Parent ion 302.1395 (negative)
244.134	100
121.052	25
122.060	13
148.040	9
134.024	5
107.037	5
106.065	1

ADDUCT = [M-H]-
CANDIDATE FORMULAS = C17H21NO4 (-0.9 ppm), C10H21N7O2S (-3.2 ppm), C7H23Cl2N9 (+4.7 ppm), C13H17N7O2 (+7.9 ppm), C15H18FN5O (-9.1 ppm); 24 CHNOPSFCl formulas within 10 ppm
FORMULA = C17H21NO4
FRAGMENTS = 244.134 C15H18NO2-, 148.040 C8H6NO2-, 122.060 C7H8NO-
GROUPS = carboxylic acid, amide, benzene ring
SMILES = Cc1cc(OCC(=O)O)ccc1NC(=O)CC1=CCCCC1
INSTRUMENT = Bruker timsTOF Pro 2
COLLISION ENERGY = 40 eV
CCS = 248.4
